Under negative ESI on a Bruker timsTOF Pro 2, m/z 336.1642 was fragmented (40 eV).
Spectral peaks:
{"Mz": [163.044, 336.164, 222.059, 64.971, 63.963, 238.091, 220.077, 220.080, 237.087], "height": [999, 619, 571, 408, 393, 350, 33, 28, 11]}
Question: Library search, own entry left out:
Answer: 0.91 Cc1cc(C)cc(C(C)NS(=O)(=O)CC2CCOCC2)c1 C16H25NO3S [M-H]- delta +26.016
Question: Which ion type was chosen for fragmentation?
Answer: [M-H]-
Question: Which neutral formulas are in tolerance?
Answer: C18H27NO3S (+0.9 ppm), C18H25ClFN3 (-1.9 ppm), C15H28FNO4S (-2.5 ppm), C13H22F3N5O2 (-3.2 ppm), C16H26F3NOS (+8.2 ppm); 30 CHNOPSFCl formulas within 10 ppm
Question: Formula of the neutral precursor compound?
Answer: C18H27NO3S
Question: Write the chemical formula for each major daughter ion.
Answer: 238.091 C12H16NO2S-; 222.059 C11H12NO2S-; 163.044 C6H11O3S-; 64.971 HO2S-; 63.963 O2S-
Question: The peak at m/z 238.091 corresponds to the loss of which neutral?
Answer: C6H10O
Question: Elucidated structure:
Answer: CC(NS(=O)(=O)CC1CCOCC1)c1ccc2c(c1)CCCC2
